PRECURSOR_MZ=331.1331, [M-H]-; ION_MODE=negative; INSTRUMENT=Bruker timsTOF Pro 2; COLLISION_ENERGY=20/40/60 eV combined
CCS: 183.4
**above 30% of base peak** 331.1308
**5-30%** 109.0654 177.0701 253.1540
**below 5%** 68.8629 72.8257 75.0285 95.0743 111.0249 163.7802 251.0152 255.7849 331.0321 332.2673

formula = C14H24N2O5S
groups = carboxylic acid; amide; sulfonamide
smiles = CS(=O)(=O)N1CCCN(C(=O)C2CCCC(C(=O)O)C2)CC1
